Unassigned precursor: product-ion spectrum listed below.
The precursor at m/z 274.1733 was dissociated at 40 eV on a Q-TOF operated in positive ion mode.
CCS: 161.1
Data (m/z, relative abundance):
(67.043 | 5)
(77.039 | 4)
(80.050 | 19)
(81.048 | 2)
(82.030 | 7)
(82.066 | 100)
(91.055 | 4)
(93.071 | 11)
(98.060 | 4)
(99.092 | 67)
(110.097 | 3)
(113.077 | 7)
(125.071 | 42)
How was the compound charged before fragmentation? [M+H]+
m/z 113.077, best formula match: C7H10F+
Formula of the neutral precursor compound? C13H21F2N3O
RDBE: 4
Q: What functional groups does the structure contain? secondary amine, urea, piperazine, pyrrolidine
Q: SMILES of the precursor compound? O=C(NCCC1CCCC1(F)F)N1CC2CC1CN2
